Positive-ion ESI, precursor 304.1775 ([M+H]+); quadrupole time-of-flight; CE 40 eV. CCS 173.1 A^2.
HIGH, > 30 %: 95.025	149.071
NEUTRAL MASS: 303.1695
CANDIDATE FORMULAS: C12H22FN5O3 (-1.5 ppm), C15H21N5O2 (+2.3 ppm), C12H25ClF3N3 (+4.3 ppm); 14 CHNOPSFCl formulas within 10 ppm
FORMULA: C15H21N5O2
FRAGMENTS: 149.071 C8H9N2O+, 95.025 C4H3N2O+
GROUPS: amide; urea; piperidine; pyrazole
SMILES: CN1C(=O)NC2CN(C(=O)c3cnn(C4CCC4)c3)CCC21
